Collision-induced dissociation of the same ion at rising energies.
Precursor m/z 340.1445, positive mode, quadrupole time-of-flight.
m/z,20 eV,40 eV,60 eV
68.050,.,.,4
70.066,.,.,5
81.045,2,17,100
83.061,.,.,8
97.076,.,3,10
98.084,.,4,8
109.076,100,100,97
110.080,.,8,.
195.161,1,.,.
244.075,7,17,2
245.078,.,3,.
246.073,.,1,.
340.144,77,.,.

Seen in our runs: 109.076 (C6H9N2+) tops the low-energy scan, 81.045 (C4H5N2+) tops the high-energy scan.
adduct	[M+H]+
fragments	244.075 C9H14N3O3S+; 109.076 C6H9N2+; 81.045 C4H5N2+
formula	C14H21N5O3S
smiles	CCn1ccnc1CN1CCN(S(=O)(=O)Cc2ccon2)CC1
